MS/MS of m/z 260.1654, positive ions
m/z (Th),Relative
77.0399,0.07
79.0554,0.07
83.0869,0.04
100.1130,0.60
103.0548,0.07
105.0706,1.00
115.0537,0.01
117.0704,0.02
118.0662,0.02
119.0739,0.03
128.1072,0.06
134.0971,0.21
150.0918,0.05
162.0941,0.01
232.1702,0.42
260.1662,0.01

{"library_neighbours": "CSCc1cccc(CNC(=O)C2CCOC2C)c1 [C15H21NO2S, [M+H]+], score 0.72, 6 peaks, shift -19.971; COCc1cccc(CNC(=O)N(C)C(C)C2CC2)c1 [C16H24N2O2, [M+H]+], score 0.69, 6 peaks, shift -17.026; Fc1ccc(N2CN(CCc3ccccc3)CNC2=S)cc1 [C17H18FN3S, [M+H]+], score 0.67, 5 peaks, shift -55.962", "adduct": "[M+H-H2O]+", "candidate_formulas": "C13H24FNO4 (-0.9 ppm), C16H23NO3 (+3.2 ppm), C9H20FN7O2 (+8.8 ppm), C11H21F2N5O (-9.8 ppm); 10 CHNOPSFCl formulas within 10 ppm", "formula": "C16H23NO3", "fragments": "232.1702 C15H22NO+, 134.0971 C9H12N+, 105.0706 C8H9+, 100.1130 C6H14N+, 77.0399 C6H5+", "diagnostic_ions": "77.0399 = phenyl", "smiles": "CCC(CC)(CNC(=O)Cc1ccc(C)cc1)C(=O)O", "instrument": "Bruker timsTOF Pro 2", "collision_energy": "stepped 20/40/60 eV", "ccs": "164.9"}
